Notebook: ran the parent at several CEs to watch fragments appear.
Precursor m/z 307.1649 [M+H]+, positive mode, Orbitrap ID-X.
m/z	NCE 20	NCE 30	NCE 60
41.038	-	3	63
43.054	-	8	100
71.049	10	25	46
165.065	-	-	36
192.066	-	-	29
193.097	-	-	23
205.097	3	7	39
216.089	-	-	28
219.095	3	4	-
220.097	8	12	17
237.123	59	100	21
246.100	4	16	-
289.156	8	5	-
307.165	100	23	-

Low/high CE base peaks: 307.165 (C16H23N2O4+) / 43.054 (C3H7+).
FRAGMENTS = 246.100 C13H14N2O3+, 237.123 C12H17N2O3+, 220.097 C12H14NO3+, 216.089 C12H12N2O2+, 205.097 C11H13N2O2+, 193.097 C10H13N2O2+, 192.066 C10H10NO3+, 165.065 C8H9N2O2+
FORMULA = C16H22N2O4
NAME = methyl 3-(butyrylamino)-4-(4-morpholinyl)benzoate
SMILES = CCCC(=O)Nc1cc(C(=O)OC)ccc1N1CCOCC1
